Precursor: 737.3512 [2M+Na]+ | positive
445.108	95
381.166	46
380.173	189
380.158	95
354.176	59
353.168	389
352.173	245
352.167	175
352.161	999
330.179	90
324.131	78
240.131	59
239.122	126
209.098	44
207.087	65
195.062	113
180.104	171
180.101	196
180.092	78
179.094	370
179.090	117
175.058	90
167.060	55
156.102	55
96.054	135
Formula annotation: C18H23N5O3. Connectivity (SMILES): CCOC(=O)C1CCCN(C(=O)C(Cc2ccccc2)n2cnnn2)C1. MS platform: Bruker timsTOF Pro 2. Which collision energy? 60 eV. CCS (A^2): 266.4.
